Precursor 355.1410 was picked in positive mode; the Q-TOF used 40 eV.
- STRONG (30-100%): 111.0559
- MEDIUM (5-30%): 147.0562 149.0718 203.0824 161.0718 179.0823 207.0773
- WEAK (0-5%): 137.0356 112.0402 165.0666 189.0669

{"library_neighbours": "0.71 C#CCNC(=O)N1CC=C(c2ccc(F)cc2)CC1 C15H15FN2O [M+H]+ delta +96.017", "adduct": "[M+H]+", "candidate_formulas": "C14H25F2N2O2PS (-1.5 ppm), C17H23ClN2O4 (-2.6 ppm), C18H18N4O4 (+2.6 ppm), C14H24ClFN2O5 (-5.8 ppm), C15H28ClFN2S2 (-8.3 ppm); 73 CHNOPSFCl formulas within 10 ppm", "formula": "C18H18N4O4", "groups": "amide, methoxy, benzene ring, pyridine", "smiles": "COc1ccc(-c2noc(CCCC(=O)Nc3ccncc3O)n2)cc1"}
